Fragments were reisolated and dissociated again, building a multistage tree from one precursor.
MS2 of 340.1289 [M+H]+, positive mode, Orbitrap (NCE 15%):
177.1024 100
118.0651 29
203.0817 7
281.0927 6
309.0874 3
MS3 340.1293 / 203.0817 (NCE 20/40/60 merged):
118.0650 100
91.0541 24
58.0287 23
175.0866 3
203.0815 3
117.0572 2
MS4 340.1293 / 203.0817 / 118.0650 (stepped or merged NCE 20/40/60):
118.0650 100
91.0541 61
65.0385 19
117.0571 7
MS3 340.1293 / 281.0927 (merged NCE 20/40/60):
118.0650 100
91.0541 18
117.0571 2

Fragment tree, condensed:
C18H18N3O4+, minus C7H7NO2 gives C11H11N2O2+, minus C3H3NO2 gives C8H8N+
C18H18N3O4+, minus C2H5NO gives C16H13N2O3+
Based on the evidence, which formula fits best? C18H17N3O4. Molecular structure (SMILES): CNC(=O)C1Cc2ccccc2N1C(=O)Nc1ccc2c(c1)OCO2.
